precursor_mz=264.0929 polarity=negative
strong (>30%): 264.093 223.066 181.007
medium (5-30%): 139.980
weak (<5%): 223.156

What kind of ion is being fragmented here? [M-H]-
Give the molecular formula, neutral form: C11H15N5OS
Write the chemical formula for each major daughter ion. 223.066 C9H11N4OS-; 181.007 C5H3N5OS-
Which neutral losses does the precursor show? C2H3N (acetonitrile) to 223.066
2D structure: Cc1nn2c(SCC3CCCC3)nnc2nc1O
Assigned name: 3-[(cyclopentylmethyl)sulfanyl]-6-methyl-[1,2,4]triazolo[4,3-b][1,2,4]triazin-7-ol
Which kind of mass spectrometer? Bruker timsTOF Pro 2
Collision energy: 20 eV
Collision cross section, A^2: 164.9
